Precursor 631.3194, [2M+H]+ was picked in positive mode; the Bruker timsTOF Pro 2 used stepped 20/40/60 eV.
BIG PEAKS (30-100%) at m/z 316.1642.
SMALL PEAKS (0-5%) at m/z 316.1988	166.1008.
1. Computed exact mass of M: 315.1558
2. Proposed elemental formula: C15H20F3N3O
3. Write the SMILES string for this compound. C1CCC(C(F)(F)F)C(NC(=O)c2ccc(N(C)C)nc2)C1
